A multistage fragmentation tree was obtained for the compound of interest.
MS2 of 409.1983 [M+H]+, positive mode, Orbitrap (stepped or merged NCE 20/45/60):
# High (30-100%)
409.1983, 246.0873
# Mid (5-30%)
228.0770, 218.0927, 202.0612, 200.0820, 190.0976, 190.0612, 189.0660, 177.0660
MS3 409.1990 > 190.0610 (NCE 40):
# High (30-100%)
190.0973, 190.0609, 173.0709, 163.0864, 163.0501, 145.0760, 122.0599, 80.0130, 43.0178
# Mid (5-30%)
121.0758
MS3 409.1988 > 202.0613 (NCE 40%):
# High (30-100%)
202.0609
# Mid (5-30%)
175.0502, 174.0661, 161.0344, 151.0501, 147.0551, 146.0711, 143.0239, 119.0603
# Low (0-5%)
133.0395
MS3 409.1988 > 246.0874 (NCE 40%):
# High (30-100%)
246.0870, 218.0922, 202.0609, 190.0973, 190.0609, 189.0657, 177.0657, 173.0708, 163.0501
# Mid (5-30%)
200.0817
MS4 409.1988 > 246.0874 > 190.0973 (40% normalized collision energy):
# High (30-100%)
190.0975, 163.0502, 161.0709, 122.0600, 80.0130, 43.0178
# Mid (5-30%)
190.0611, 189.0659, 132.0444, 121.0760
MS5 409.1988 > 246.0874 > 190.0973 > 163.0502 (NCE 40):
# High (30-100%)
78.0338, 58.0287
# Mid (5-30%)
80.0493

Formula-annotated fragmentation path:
C21H25N6O3+ -(C12H17N3O)-> C9H8N3O2+
C21H25N6O3+ -(C11H17N3O)-> C10H8N3O2+
C21H25N6O3+ -(C9H13N3)-> C12H12N3O3+ -(C2O2)-> C10H12N3O+
Formula: C21H24N6O3
Smiles: Cc1oc2ncnc(N3CCOCC3)c2c1C(=O)N1CCN(c2ccccn2)CC1
Name: 4-{6-METHYL-5-[4-(PYRIDIN-2-YL)PIPERAZINE-1-CARBONYL]FURO[2,3-D]PYRIMIDIN-4-YL}MORPHOLINE
